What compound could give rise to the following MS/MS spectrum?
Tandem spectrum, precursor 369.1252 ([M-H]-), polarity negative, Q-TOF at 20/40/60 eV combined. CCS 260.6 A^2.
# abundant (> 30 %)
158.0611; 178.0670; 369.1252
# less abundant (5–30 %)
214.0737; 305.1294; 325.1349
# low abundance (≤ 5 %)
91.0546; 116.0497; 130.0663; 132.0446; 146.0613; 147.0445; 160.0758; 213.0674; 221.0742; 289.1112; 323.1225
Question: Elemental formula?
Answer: C20H19FN2O4
Question: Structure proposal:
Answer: O=C(NC(Cc1ccccc1)C(=O)O)c1cc(N2CCCC2=O)ccc1F
Question: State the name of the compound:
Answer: (2R)-2-{[2-fluoro-5-(2-oxopyrrolidin-1-yl)phenyl]formamido}-3-phenylpropanoic acid
